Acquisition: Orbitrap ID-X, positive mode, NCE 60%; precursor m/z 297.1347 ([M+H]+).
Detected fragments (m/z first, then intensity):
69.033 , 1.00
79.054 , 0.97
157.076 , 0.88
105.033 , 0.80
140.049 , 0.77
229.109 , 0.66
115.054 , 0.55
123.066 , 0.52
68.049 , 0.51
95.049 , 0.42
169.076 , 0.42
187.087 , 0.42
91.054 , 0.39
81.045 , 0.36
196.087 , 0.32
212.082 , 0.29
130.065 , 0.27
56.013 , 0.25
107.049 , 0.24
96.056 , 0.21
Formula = C16H16N4O2
Groups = alcohol; benzene ring; pyrazole
Smiles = OC(c1ccccc1)c1cnn(Cc2noc(C3CC3)n2)c1
